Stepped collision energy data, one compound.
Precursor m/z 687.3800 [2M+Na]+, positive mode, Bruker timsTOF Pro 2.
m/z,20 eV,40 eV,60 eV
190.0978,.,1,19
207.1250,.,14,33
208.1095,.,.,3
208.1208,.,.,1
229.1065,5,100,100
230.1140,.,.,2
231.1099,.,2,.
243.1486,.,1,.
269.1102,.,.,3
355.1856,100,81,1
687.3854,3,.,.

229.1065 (C10H14N4NaO+) becomes the base peak at high energy, while 355.1856 (C16H24N6NaO2+) holds that role at low energy.
formula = C16H24N6O2
smiles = NC(=O)c1cc(C2CCCN(Cc3noc(C(C)(C)C)n3)C2)n[nH]1
